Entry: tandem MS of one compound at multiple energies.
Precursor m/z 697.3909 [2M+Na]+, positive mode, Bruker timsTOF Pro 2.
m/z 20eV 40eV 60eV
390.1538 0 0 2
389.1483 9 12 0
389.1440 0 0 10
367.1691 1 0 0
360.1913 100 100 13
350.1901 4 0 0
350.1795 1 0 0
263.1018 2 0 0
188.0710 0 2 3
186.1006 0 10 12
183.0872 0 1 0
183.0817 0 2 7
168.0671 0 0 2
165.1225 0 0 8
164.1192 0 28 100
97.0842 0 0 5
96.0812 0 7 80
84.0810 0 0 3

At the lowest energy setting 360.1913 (C18H23N7Na+) is the base peak; at the highest, 164.1192 (C9H14N3+) is.
1. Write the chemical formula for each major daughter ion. 360.1913 C18H23N7Na+, 186.1006 C9H13N3Na+, 164.1192 C9H14N3+, 96.0812 C6H10N+
2. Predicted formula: C18H23N7
3. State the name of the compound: 1-(2,6-dimethylphenyl)-5-({2-[(1H-pyrazol-1-yl)methyl]pyrrolidin-1-yl}methyl)-1H-1,2,3,4-tetrazole
4. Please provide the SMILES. Cc1cccc(C)c1-n1nnnc1CN1CCCC1Cn1cccn1
